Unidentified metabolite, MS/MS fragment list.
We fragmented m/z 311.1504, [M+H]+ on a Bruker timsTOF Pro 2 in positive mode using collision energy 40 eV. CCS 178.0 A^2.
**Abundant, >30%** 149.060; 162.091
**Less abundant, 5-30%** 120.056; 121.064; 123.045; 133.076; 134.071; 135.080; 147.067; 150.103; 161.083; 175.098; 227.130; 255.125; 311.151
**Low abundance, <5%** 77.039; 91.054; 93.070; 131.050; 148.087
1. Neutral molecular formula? C17H18N4O2
2. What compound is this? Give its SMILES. Cc1nn(C)c2ncc(NCc3ccc4c(c3)OCCO4)cc12
